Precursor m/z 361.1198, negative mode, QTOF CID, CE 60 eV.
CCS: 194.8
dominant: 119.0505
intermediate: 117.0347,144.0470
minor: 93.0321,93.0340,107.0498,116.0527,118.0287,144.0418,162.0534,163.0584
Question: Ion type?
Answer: [M-H]-
Question: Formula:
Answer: C21H18N2O4
Question: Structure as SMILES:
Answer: c1cccc2c1CC(C(=O)NCc1ccc(NC(=O)c3ccco3)cc1)O2
